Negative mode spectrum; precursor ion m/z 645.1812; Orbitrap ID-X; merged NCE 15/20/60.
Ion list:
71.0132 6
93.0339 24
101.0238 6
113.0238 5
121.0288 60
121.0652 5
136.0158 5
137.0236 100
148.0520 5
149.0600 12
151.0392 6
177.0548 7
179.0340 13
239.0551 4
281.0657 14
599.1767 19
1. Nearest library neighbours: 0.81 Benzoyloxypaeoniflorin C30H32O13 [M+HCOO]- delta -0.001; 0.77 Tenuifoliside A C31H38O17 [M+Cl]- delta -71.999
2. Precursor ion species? [M+HCOO]-
3. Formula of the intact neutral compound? C30H32O13
4. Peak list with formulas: 281.0657 C13H13O7-, 179.0340 C9H7O4-, 137.0236 C7H5O3-, 121.0288 C7H5O2-, 93.0339 C6H5O-
5. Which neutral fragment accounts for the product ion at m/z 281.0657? C18H20O8
6. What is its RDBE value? 15
7. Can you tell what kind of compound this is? Prenol lipids
8. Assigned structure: C1(O)C(OC23CC4C5(O)CC2(C)OC(O5)C43COC(=O)c2ccccc2)OC(COC(=O)c2ccc(O)cc2)C(O)C1O
9. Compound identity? mudanpioside C
10. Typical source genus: Paeonia
